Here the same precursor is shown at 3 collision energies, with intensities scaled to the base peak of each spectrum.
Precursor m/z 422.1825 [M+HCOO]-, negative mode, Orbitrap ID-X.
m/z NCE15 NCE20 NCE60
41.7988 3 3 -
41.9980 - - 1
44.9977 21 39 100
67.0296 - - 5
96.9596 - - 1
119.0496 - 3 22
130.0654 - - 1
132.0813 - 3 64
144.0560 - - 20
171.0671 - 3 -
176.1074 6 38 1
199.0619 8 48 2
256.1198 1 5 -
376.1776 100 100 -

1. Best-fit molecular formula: C21H23N5O2
2. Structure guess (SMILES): CC1CN(C(=O)NCc2ccc(-n3ccnc3)nc2)CC(c2ccccc2)O1
